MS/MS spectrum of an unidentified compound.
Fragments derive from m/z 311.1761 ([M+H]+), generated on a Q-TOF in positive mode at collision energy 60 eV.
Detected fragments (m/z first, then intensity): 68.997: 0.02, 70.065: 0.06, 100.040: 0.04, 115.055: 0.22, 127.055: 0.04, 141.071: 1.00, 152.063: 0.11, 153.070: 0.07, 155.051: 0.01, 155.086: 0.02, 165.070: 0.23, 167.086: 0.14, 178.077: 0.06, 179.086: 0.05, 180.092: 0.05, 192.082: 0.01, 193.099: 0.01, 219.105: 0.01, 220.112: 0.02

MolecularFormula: C19H22N2O2. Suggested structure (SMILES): CNC(=O)CC(=O)N1CCCC1Cc1ccc2ccccc2c1.
